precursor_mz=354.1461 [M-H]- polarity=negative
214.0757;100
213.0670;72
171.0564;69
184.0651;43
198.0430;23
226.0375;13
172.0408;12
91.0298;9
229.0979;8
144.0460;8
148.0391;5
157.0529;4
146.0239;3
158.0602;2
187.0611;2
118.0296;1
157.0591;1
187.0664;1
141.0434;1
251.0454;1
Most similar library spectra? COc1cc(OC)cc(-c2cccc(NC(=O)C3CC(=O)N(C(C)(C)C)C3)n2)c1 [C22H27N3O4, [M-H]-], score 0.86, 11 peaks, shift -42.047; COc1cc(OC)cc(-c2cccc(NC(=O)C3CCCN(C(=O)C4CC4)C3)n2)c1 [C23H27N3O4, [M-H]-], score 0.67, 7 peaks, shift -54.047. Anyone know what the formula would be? C19H21N3O4. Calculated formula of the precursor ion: C19H20N3O4-. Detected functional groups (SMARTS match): amide; lactam; methoxy; benzene ring; pyridine. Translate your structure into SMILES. COc1cc(OC)cc(-c2cccc(NC(=O)C3CCNC(=O)C3)n2)c1. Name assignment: N-[6-(3,5-dimethoxyphenyl)pyridin-2-yl]-2-oxopiperidine-4-carboxamide. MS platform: Bruker timsTOF Pro 2. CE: 60 eV. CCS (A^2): 195.3.
